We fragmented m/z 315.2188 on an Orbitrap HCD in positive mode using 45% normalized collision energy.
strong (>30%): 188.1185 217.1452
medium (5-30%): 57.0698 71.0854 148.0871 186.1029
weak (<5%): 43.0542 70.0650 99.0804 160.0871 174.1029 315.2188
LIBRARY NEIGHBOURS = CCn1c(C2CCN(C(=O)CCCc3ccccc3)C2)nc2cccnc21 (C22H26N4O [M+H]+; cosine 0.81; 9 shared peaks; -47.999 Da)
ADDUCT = [M+H]+
NEUTRAL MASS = 314.2107
CANDIDATE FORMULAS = C16H31N2O2P (-2.5 ppm), C18H26N4O (+2.7 ppm), C8H27FN10S (-3.1 ppm), C8H24F2N10O (+4.0 ppm), C12H28F2N4O3 (-4.5 ppm); 9 CHNOPSFCl formulas within 5 ppm
FORMULA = C18H26N4O
FRAGMENTS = 217.1452 C12H17N4+; 188.1185 C11H14N3+; 186.1029 C11H12N3+; 160.0871 C9H10N3+; 148.0871 C8H10N3+; 99.0804 C6H11O+; 71.0854 C5H11+; 57.0698 C4H9+
RDBE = 8
GROUPS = amide, pyridine, pyrrolidine, imidazole
SMILES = CCn1c(C2CCN(C(=O)CC(C)(C)C)C2)nc2cccnc21
NAME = 1-(3-{3-ETHYL-3H-IMIDAZO[4,5-B]PYRIDIN-2-YL}PYRROLIDIN-1-YL)-3,3-DIMETHYLBUTAN-1-ONE
